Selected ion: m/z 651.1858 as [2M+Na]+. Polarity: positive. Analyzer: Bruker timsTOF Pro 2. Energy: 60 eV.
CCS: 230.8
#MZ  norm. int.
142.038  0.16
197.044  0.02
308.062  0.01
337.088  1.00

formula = C16H12F2N4O
fragments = 337.088 C16H12F2N4NaO+, 142.038 C6H5N3Na+
smiles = O=C(NC1CC1c1ccc(F)cc1F)c1nccn2ccnc12
name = N-[2-(2,4-difluorophenyl)cyclopropyl]imidazo[1,2-a]pyrazine-8-carboxamide
